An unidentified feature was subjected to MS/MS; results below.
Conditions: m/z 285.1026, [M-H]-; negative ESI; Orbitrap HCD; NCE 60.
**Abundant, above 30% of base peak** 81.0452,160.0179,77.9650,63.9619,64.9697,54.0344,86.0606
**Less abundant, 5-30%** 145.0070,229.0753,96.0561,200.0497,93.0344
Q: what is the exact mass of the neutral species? 286.1100. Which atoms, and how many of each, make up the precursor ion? C11H17N4O3S-. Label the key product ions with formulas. 160.0179 C4H6N3O2S-, 81.0452 C4H5N2-, 77.9650 NO2S-. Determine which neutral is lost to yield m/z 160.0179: C7H11NO. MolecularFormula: C11H18N4O3S. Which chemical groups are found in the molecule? amide, sulfonamide, pyrrolidine, pyrazole. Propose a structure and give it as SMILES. CCC(=O)N1CCC(NS(=O)(=O)c2ccnn2C)C1.
